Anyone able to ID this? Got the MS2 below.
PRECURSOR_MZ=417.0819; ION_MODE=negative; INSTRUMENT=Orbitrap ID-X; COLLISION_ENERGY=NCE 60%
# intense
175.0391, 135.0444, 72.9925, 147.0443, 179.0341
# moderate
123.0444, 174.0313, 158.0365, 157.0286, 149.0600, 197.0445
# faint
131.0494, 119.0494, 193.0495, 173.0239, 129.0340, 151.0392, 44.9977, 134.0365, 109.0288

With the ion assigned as [M-H]-, the free molecule has mass 417.0819 + 1.0073 = 418.0892.
Searched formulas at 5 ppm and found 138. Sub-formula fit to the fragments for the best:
C15H19ClN4O8 +0.1 ppm, 100%
C10H15F4N8O4P +0.4 ppm, 100%
C14H19N4O9P +0.5 ppm, 100%
C12H13F3N10O2S -1.0 ppm, 100%
C20H18O10 -2.0 ppm, 99%
Coverage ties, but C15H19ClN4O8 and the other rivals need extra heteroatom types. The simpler C20H18O10 is right (-2.0 ppm; RDBE 12).
Fragment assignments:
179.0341 C9H7O4-, loss of C11H10O6; caffeate
175.0391 C10H7O3-, loss of C10H10O7
174.0313 C10H6O3-, loss of C10H11O7
158.0365 C10H6O2-, loss of C10H11O8
157.0286 C10H5O2-, loss of C10H12O8
147.0443 C9H7O2-, loss of C11H10O8
135.0444 C8H7O2-, loss of C12H10O8
123.0444 C7H7O2-, loss of C13H10O8
72.9925 C2HO3-, loss of C18H16O7
Rough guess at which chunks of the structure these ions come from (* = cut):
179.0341 *C(Cc1ccc(O)c(O)c1)C(=O)O
147.0443 *C=Cc1ccc(O)c(O)c1C*
123.0444 *Cc1ccc(O)c(O)c1
72.9925 *OC(*)C(=O)O
Pretty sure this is Salvianolic acid D, C20H18O10, SMILES O=C(O)Cc1c(C=CC(=O)OC(Cc2ccc(O)c(O)c2)C(=O)O)ccc(O)c1O.
What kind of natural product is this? Shikimates and Phenylpropanoids > Phenylpropanoids (C6-C3) > Cinnamic acids and derivatives
Taxonomic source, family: Lamiaceae
